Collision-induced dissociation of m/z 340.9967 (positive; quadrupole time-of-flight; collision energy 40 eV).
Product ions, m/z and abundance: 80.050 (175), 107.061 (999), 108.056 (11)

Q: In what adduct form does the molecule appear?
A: [M+H]+
Q: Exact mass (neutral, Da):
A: 339.9881
Q: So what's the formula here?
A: C13H13BrN2O2S
Q: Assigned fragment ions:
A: 107.061 C6H7N2+, 80.050 C5H6N+
Q: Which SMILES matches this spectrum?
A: Cc1cc(Br)ccc1S(=O)(=O)NCc1ccncc1
Q: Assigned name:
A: 4-bromo-2-methyl-N-[(pyridin-4-yl)methyl]benzene-1-sulfonamide
